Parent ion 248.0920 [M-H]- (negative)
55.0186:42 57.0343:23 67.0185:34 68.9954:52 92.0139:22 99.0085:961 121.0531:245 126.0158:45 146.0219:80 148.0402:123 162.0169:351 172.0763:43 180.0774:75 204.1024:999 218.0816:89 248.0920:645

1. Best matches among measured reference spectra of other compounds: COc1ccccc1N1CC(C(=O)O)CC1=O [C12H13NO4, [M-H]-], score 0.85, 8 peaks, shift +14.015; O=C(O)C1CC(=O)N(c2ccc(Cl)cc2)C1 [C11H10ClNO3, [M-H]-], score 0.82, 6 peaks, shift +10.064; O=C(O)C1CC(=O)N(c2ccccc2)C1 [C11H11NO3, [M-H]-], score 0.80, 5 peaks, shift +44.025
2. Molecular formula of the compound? C13H15NO4
3. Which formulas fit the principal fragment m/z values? 218.0816 C12H12NO3-, 204.1024 C12H14NO2-, 172.0763 C11H10NO-, 148.0402 C8H6NO2-, 121.0531 C7H7NO-, 99.0085 C4H3O3-, 67.0185 C4H3O-, 55.0186 C3H3O-
4. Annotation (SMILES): COc1ccc(C)cc1N1CC(C(=O)O)CC1=O
5. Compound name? 1-(2-methoxy-5-methylphenyl)-5-oxopyrrolidine-3-carboxylic acid
6. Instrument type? Orbitrap ID-X
7. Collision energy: stepped or merged NCE 20/30/60
